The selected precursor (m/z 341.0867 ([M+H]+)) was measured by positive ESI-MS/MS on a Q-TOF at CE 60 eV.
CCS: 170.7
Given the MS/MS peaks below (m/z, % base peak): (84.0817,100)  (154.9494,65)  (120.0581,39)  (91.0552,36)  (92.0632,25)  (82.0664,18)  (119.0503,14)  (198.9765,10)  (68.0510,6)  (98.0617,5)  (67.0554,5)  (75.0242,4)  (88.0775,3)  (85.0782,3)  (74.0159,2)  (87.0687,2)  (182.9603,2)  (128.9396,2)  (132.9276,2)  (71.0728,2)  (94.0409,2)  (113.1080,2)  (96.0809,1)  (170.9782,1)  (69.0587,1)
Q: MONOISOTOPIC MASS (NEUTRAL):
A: 340.0786
Q: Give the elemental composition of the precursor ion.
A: C15H22BrN2O2+
Q: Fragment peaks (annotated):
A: 154.9494 C6H4Br+; 120.0581 C8H8O+; 84.0817 C5H10N+
Q: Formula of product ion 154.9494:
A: C6H4Br+
Q: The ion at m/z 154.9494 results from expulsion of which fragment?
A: C9H18N2O2
Q: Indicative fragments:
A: 84.0817 = tetrahydropyridinium (piperidine type)
Q: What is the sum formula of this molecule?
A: C15H21BrN2O2
Q: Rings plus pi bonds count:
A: 6
Q: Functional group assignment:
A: amide, secondary amine, benzene ring, piperidine, aryl bromide
Q: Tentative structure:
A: C(=O)(C(C)Oc1ccccc1Br)N(C)C1CCNCC1
